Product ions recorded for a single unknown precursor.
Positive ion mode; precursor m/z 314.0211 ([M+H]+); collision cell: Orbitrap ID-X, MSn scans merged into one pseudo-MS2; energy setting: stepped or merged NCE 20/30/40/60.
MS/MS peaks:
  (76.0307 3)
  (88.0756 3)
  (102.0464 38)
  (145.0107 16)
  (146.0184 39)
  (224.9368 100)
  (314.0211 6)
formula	C13H16BrNOS
smiles	CCN(CCO)Cc1csc2c(Br)cccc12
name	2-[[(7-bromo-1-benzothien-3-yl)methyl](ethyl)amino]ethanol
